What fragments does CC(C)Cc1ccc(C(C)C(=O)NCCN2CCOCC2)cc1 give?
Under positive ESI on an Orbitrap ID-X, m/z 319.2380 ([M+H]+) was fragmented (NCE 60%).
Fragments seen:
57.0696 8 C4H9+
72.0441 12 C3H6NO+
105.0695 14 C8H9+
114.0910 7 C6H12NO+
119.0853 19 C9H11+
161.1324 100 C12H17+
232.1701 50 C15H22NO+
